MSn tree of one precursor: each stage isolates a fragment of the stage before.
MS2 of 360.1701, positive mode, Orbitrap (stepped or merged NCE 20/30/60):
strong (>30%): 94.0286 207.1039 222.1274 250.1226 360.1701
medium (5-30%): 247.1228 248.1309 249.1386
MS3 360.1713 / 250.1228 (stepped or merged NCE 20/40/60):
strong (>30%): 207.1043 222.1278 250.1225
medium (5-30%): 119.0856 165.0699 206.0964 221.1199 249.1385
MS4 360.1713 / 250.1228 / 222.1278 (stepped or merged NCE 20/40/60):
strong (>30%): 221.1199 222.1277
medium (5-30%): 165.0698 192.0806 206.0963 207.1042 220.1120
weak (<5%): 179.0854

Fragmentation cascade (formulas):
C22H22N3O2+, minus C5H6N2O gives C17H16NO+, minus CO gives C16H16N+
How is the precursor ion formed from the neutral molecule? [M+H]+
Formula: C22H21N3O2
What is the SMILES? Cc1cc2c(cc1C)CN(c1cccc(C(=O)NN=Cc3ccco3)c1)C2
